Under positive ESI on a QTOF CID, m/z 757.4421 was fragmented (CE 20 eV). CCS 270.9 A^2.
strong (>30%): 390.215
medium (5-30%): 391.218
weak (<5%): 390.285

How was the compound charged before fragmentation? [2M+Na]+
Deduce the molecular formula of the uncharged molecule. C22H29N3O2
What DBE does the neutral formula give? 10
